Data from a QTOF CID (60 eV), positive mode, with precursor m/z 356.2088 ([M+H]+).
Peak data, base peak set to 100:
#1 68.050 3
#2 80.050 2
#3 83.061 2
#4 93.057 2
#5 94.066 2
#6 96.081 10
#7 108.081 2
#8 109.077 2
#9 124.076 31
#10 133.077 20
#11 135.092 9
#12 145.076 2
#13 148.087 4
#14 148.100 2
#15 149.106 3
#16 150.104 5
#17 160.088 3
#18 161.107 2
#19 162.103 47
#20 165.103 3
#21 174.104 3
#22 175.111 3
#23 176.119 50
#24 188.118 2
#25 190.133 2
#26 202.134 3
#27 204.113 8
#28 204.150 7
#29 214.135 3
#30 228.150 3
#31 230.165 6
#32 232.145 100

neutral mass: 355.2008
precursor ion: C19H26N5O2+
fragments: 232.145 C13H18N3O+; 176.119 C10H14N3+; 162.103 C9H12N3+
formula: C19H25N5O2
rdbe: 10
groups: alcohol, aniline nitrogen, piperidine, pyrimidine
smiles: Cc1cc(N2CCCC(O)(Cc3nc(C4CC4)no3)C2)nc(C2CC2)n1
